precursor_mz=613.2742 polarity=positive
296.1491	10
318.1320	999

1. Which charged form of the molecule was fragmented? [2M+Na]+
2. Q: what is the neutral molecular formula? C15H21NO5
3. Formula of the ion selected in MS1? C30H42N2NaO10+
4. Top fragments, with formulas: 318.1320 C15H21NNaO5+
5. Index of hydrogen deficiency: 6
6. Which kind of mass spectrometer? Bruker timsTOF Pro 2
7. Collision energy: 20 eV
8. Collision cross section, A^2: 232.2
